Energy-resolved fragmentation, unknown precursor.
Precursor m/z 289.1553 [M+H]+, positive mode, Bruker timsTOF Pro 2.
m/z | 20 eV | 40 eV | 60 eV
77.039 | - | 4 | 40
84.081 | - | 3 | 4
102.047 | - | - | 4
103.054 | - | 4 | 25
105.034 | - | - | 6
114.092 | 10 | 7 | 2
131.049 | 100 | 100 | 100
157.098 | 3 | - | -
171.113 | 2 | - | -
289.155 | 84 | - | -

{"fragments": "131.049 C9H7O+, 114.092 C6H12NO+, 103.054 C8H7+, 77.039 C6H5+", "formula": "C16H20N2O3", "smiles": "CCN1CCOC(C(=O)NCc2cc3ccccc3o2)C1", "name": "N-[(1-benzofuran-2-yl)methyl]-4-ethylmorpholine-2-carboxamide"}
